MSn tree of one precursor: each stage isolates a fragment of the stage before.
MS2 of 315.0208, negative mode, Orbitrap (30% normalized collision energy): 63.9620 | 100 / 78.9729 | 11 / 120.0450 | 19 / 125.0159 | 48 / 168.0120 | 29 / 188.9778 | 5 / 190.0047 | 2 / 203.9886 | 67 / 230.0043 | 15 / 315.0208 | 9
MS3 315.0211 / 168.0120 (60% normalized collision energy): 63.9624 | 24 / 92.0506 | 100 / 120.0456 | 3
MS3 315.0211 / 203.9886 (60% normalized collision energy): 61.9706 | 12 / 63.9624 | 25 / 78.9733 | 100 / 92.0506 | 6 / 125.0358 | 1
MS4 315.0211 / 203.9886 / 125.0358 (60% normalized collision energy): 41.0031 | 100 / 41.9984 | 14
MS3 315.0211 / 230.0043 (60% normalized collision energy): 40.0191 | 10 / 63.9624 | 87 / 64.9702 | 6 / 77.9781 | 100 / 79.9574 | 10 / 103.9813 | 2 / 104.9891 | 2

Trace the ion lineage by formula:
C12H12ClN2O4S-, minus C5H6ClNO2 gives C7H6NO2S-
C12H12ClN2O4S-, minus C5H5NO2 gives C7H7ClNO2S-
C12H12ClN2O4S-, minus C3H3NO2 gives C9H9ClNO2S-
{"adduct": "[M-H]-", "formula": "C12H13ClN2O4S", "smiles": "CN1C(=O)CC(NS(=O)(=O)Cc2ccccc2Cl)C1=O"}
